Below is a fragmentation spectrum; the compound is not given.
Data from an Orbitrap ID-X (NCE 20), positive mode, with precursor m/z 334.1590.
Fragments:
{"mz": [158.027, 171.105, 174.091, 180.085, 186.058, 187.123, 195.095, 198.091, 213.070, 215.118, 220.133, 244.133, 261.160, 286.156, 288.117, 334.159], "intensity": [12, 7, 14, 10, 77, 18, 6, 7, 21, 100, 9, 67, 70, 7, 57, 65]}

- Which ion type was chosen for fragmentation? [M+H]+
- Which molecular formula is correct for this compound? C17H23N3O2S
- Annotation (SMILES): CN(C)c1ccc(C2N=C(SC)NC(C)=C2C(=O)OCC)cc1
